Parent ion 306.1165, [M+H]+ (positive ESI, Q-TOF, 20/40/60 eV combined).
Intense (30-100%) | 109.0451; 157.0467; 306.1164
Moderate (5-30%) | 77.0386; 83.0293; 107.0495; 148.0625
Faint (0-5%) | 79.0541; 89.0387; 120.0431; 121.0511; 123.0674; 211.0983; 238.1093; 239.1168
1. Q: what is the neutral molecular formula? C14H13F2N5O
2. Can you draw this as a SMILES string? CN(Cc1cccc(OC(F)F)c1)c1ncnc2[nH]ncc12
